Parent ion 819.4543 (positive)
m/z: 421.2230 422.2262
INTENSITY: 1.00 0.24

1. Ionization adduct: [2M+Na]+
2. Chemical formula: C22H30N4O3
3. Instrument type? Bruker timsTOF Pro 2
4. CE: 40 eV
5. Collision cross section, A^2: 284.4
